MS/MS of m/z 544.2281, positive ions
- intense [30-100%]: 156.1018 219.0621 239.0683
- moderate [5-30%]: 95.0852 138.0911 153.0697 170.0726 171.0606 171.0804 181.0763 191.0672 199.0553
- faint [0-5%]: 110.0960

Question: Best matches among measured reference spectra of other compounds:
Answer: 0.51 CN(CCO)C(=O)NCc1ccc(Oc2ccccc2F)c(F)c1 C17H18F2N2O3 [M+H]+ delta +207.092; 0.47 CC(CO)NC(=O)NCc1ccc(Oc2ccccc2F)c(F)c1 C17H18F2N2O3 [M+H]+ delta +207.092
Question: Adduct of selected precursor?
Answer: [M+H]+
Question: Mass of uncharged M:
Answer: 543.2208
Question: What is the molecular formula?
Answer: C28H31F6NO3
Question: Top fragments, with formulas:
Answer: 239.0683 C13H10F3O+, 219.0621 C13H9F2O+, 156.1018 C8H14NO2+, 138.0911 C8H12NO+, 95.0852 C7H11+
Question: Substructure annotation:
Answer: carboxylic acid; tertiary amine; benzene ring; piperidine; pyrrolidine; trifluoromethyl
Question: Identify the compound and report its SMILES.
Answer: CC(c1ccc2ccc(OC3CCC(C(F)(F)F)CC3)c(C(F)(F)F)c2c1)N1C2CCC1CC(C(=O)O)C2
Question: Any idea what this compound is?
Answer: Autotaxin modulator 1
Question: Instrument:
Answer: Orbitrap ID-X
Question: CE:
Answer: 60% (normalized)
